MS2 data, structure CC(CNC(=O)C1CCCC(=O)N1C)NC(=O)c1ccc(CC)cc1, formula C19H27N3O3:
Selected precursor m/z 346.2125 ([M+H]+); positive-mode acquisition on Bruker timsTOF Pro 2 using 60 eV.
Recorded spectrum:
77.039:47;
79.054:68;
84.081:11;
103.055:51;
105.070:100;
112.076:19;
133.065:94
